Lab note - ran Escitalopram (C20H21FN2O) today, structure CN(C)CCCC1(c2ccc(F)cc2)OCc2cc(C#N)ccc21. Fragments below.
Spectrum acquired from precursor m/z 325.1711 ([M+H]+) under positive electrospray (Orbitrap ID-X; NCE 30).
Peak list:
58.0650:101[C3H8N+] 109.0447:999[C7H6F+] 116.0494:147[C8H6N+] 156.0806:40[C11H10N+] 166.0651:74[C12H8N+] 221.0634:32[C15H8FN+] 234.0710:119[C16H9FN+] 242.0960:36[C18H12N+] 247.0788:49[C17H10FN+] 262.1022:519[C18H13FN+] 307.1601:53[C20H20FN2+] 325.1706:409[C20H22FN2O+]
